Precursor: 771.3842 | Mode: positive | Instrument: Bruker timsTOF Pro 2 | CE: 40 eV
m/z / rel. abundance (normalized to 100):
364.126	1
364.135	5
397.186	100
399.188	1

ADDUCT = [2M+Na]+
NEUTRAL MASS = 374.1954
FORMULA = C19H26N4O4
